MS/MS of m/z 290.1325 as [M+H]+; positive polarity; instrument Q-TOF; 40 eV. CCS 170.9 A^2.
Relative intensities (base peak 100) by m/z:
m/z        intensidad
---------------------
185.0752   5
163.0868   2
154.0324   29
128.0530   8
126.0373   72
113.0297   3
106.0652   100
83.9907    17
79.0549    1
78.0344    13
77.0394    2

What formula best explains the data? C15H19N3OS
SMILES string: CC(C)c1ncc(C(=O)N(C)C(C)c2ccccn2)s1
